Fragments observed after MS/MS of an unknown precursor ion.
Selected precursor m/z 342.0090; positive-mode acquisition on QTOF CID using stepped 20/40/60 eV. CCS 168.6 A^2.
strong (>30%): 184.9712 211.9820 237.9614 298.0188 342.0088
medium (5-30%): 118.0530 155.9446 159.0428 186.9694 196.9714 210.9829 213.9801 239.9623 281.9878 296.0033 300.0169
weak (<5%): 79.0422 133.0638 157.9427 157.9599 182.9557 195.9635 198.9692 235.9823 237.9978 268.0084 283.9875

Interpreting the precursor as [M+H]+ gives M = 342.0090 - 1.0073, i.e. 341.0017 Da.
Elemental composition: C12H12BrN3O4, +1.8 ppm, RDBE 8.
Formulas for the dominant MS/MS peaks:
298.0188 C11H13BrN3O2+, loss of carbon dioxide (CO2)
296.0033 C11H11BrN3O2+, loss of formic acid (or H2O + CO) (CH2O2)
281.9878 C10H9BrN3O2+, loss of C2H4O2
268.0084 C10H11BrN3O+, loss of C2H2O3
237.9978 C9H9BrN3+, loss of C3H4O4
237.9614 C8H5BrN3O+, loss of C4H8O3
211.9820 C7H7BrN3+, loss of C5H6O4
196.9714 C7H6BrN2+, loss of C5H7NO4
118.0530 C7H6N2+, loss of C5H7BrNO4
Pretty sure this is COC(C)(C(=O)O)C(=O)Nc1cnc2cc(Br)ccn12 - formula checks out as C12H12BrN3O4.
